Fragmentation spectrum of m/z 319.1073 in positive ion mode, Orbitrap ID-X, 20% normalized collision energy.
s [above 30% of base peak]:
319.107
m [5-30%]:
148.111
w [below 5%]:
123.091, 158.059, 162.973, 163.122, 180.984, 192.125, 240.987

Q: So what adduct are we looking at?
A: [M+H]+
Q: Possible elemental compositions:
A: C11H15F5N2O3 (-0.8 ppm), C19H14N2O3 (-1.3 ppm), C9H20FN2O7P (+2.5 ppm), C14H14F4N2O2 (+2.8 ppm), C19H17ClF2 (+4.2 ppm); 36 CHNOPSFCl formulas within 5 ppm
Q: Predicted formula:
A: C19H14N2O3
Q: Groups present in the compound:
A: amide; benzene ring; pyridine; furan
Q: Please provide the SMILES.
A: c1ccc(-c2ccc(CNC(=O)c3cc4ccccc4o3)cn2)o1
